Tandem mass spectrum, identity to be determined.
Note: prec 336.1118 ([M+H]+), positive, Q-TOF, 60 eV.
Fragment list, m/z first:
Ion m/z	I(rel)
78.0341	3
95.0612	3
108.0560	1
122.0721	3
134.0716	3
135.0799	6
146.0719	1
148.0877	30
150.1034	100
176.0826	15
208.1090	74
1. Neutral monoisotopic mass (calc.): 335.1037
2. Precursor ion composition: C16H19ClN3O3+
3. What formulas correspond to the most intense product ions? 176.0826 C9H10N3O+, 150.1034 C8H12N3+, 148.0877 C8H10N3+
4. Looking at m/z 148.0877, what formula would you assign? C8H10N3+
5. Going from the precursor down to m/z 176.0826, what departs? C7H9ClO2
6. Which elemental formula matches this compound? C16H18ClN3O3
7. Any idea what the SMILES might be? COC(=O)C1CCc2nnc(C(C)Oc3cccc(Cl)c3)n2C1
8. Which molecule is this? methyl 3-[1-(3-chlorophenoxy)ethyl]-5H,6H,7H,8H-[1,2,4]triazolo[4,3-a]pyridine-6-carboxylate
